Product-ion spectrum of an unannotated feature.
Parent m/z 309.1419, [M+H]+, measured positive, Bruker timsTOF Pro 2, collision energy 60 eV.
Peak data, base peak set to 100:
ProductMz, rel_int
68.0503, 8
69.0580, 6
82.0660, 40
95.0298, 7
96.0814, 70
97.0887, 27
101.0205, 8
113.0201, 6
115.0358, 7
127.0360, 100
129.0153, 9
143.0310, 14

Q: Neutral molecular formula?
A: C16H18F2N2O2
Q: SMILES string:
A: Cc1cc(CN2CCC(Oc3ccc(F)cc3F)CC2)no1
Q: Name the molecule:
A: 4-(2,4-difluorophenoxy)-1-[(5-methyl-1,2-oxazol-3-yl)methyl]piperidine
